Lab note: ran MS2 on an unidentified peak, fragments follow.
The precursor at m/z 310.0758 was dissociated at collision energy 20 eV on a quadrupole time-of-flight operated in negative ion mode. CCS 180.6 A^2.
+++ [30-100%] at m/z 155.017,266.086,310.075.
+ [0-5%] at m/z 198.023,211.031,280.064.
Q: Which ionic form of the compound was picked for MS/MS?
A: [M-H]-
Q: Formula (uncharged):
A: C14H17NO5S
Q: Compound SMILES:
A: CC1(C(=O)O)CCN(C(=O)c2ccc(S(C)(=O)=O)cc2)C1
Q: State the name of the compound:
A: 1-(4-methanesulfonylbenzoyl)-3-methylpyrrolidine-3-carboxylic acid
